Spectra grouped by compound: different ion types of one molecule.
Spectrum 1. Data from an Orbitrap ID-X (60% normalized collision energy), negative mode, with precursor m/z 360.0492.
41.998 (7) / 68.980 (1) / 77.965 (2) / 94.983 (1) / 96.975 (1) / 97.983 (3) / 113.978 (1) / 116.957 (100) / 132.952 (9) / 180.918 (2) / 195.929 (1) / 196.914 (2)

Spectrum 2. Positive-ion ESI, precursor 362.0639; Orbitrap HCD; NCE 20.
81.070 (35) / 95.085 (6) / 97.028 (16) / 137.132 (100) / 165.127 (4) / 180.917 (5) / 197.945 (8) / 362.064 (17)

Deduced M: 361.0565 from 360.0492 as [M-H]-; 361.0566 from 362.0639 as [M+H]+.
FORMULA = C15H20ClNO3S2
FRAGMENTS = from the [M+H]+ precursor, 197.945 C4H5ClNO2S2+, 180.917 C4H2ClO2S2+, 137.132 C10H17+, 95.085 C7H11+, 81.070 C6H9+
SMILES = O=C(NS(=O)(=O)c1sccc1Cl)C1CCC2CCCCC2C1
